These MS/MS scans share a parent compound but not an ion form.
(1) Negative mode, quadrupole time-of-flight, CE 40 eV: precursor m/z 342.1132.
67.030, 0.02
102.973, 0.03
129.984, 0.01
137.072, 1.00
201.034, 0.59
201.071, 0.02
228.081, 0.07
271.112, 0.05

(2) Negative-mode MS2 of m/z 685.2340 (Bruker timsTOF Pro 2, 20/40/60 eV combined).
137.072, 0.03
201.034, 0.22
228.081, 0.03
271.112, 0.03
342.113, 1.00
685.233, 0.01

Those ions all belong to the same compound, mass 343.1205 from 342.1132 as [M-H]-, 343.1206 from 685.2340 as [2M-H]-.
Based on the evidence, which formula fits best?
C14H21N3O5S
What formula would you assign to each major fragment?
from the [2M-H]- precursor, 342.113 C14H20N3O5S-
2D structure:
CC1(C)CCN(S(=O)(=O)c2cnn(C3CCOC3)c2)C1C(=O)O
